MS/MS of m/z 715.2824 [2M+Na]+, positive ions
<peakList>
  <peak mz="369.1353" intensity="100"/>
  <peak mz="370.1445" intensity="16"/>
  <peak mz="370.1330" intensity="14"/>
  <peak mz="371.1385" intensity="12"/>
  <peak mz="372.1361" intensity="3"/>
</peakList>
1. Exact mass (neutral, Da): 346.1463
2. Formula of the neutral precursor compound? C17H22N4O2S
3. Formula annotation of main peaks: 369.1353 C17H22N4NaO2S+
4. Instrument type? Bruker timsTOF Pro 2
5. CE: 20 eV
6. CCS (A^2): 258.1
